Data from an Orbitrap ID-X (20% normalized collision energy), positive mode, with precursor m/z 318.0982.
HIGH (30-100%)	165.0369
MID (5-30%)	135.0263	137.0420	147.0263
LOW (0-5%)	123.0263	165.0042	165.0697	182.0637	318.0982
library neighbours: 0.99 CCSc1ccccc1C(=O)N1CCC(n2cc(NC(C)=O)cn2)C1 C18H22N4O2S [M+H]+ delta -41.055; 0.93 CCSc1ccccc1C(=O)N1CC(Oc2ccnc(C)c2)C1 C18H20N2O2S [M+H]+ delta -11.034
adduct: [M+H]+
candidate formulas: C17H19NOS2 (+0.4 ppm), C9H12F5N5O2 (-0.6 ppm), C10H16F4N3O2P (-2.2 ppm), C10H17F2NO8 (-4.1 ppm), C11H22Cl2FN3S (+4.3 ppm); 28 CHNOPSFCl formulas within 5 ppm
formula: C17H19NOS2
fragments: 165.0369 C9H9OS+, 147.0263 C9H7S+, 137.0420 C8H9S+, 135.0263 C8H7S+
smiles: CCSc1ccccc1C(=O)NCC1(c2ccsc2)CC1
name: 2-(ethylsulfanyl)-N-{[1-(thiophen-3-yl)cyclopropyl]methyl}benzamide
